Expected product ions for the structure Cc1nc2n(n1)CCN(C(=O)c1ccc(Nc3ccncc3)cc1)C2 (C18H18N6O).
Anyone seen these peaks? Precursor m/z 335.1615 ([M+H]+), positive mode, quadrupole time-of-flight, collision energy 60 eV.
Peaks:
mz,intensity
115.055,15
141.058,2
142.066,10
167.061,2
168.069,37
169.077,73
170.085,100
196.088,3
197.072,38
226.099,10
